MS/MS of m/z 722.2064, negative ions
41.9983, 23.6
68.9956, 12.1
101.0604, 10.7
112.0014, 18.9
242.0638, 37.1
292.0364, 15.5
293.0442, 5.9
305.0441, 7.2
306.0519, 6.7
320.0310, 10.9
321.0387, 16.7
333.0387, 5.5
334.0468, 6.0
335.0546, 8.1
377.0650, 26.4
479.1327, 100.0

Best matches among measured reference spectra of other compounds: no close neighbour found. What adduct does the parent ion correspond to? [M-H]-. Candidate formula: C34H36F3NO13. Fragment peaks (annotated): 112.0014 C2HF3NO-, 101.0604 C5H9O2-, 68.9956 CF3-, 41.9983 CNO-. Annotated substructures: ester, amide, ketone, phenol, alcohol, methoxy, benzene ring. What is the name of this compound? Valrubicin. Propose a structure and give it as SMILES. CCCCC(=O)OCC(=O)C1(O)Cc2c(O)c3c(c(O)c2C(OC2CC(NC(=O)C(F)(F)F)C(O)C(C)O2)C1)C(=O)c1c(OC)cccc1C3=O. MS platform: Orbitrap ID-X, MSn scans merged into one pseudo-MS2. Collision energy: merged NCE 15/20/40/60.
